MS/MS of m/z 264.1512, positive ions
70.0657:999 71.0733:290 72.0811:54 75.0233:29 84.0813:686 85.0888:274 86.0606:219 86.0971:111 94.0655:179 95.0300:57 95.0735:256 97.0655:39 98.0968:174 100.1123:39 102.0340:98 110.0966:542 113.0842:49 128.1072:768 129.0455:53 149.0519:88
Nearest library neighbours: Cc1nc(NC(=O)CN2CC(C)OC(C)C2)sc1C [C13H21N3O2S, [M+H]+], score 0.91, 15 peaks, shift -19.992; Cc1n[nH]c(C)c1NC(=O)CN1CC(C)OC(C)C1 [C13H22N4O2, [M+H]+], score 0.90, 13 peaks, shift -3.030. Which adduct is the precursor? [M+H]+. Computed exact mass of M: 263.1434. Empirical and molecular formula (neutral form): C14H18FN3O. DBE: 7. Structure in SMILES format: CC1CN(Cc2nc3c(F)cccc3[nH]2)CC(C)O1. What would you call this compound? 2-{[(2R,6S)-2,6-dimethylmorpholin-4-yl]methyl}-4-fluoro-1H-1,3-benzodiazole. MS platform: Bruker timsTOF Pro 2. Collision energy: 60 eV. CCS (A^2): 163.8.
